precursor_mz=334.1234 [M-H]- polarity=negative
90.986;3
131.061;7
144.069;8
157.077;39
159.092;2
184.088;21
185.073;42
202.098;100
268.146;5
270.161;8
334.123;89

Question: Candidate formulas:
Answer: C16H18F5NO (-0.5 ppm), C16H21N3O3S (+0.9 ppm), C14H23F2N3S2 (+1.6 ppm); 57 CHNOPSFCl formulas within 10 ppm
Question: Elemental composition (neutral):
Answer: C16H21N3O3S
Question: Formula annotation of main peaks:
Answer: 202.098 C11H12N3O-; 185.073 C11H9N2O-; 157.077 C10H9N2-
Question: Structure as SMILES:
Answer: Cc1cccc2[nH]c(CCC(=O)NCC3CCCS3(=O)=O)nc12
Question: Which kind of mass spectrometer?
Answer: Bruker timsTOF Pro 2
Question: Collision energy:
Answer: 20/40/60 eV combined
Question: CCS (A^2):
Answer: 172.8
